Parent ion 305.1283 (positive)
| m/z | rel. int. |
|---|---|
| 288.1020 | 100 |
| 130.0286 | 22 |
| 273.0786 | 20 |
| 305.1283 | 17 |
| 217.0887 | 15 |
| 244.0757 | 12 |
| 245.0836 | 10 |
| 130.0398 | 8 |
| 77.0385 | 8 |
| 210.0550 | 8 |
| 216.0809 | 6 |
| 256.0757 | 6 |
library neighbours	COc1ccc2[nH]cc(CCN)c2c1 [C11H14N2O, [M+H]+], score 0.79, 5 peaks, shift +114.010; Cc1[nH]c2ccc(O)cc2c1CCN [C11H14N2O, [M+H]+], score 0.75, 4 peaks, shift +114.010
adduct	[M+H]+
neutral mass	304.1212
formula	C19H16N2O2
fragments	288.1020 C19H14NO2+; 273.0786 C18H11NO2+; 130.0286 C8H4NO+
neutral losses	H3N (ammonia) to 288.1020
diagnostic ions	77.0385 = phenyl
smiles	COc1ccc(C=Nc2ccccc2C(N)=O)c2ccccc12
name	2-{[(4-methoxy-1-naphthyl)methylene]amino}benzamide
instrument	Orbitrap ID-X, MSn scans merged into one pseudo-MS2
collision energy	merged NCE 20/30/40/60
